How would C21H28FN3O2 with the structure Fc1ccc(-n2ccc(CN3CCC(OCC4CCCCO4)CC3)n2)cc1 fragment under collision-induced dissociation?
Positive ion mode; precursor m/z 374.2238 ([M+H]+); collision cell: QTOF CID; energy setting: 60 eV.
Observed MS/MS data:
95.030 (7, C6H4F+), 101.039 (2), 121.046 (3), 122.041 (5), 128.050 (4), 134.041 (6), 135.049 (24), 146.043 (5, C9H5FN+), 148.057 (37), 155.062 (3), 174.060 (5, C10H7FN2+), 175.067 (100, C10H8FN2+)
Ion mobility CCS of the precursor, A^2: 199.0
